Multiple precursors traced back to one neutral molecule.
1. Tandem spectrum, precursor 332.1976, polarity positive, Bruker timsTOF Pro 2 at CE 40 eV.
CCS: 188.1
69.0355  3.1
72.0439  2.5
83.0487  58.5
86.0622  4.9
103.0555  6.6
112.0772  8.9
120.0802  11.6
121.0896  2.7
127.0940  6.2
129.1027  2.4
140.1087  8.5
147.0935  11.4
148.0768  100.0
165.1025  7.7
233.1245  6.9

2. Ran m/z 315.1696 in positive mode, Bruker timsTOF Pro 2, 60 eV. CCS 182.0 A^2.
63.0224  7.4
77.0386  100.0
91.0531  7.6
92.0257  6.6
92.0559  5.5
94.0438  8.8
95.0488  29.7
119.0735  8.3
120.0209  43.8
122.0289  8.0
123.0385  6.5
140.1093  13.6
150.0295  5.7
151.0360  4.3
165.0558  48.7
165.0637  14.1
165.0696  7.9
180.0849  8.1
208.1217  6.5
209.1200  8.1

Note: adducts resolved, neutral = 314.1638 from 332.1976 as [M+NH4]+, 314.1623 from 315.1696 as [M+H]+.
Formula: C18H22N2O3
Fragments: from the [M+NH4]+ precursor, 148.0768 C9H10NO+; 147.0935 C9H11N2+; 103.0555 C8H7+
Smiles: COc1cc(CNCc2cccc(N(C)C)c2)cc2c1OCO2
Name: 3-({[(7-methoxy-1,3-dioxaindan-5-yl)methyl]amino}methyl)-N,N-dimethylaniline
